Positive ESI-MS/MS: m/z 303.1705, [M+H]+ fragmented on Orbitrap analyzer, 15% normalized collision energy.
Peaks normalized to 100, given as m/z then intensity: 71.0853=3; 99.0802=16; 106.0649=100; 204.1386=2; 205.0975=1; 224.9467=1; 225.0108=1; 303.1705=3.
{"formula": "C17H22N2O3", "smiles": "CCCCCC(=O)N(CN1C(=O)CCC1=O)c1ccccc1"}
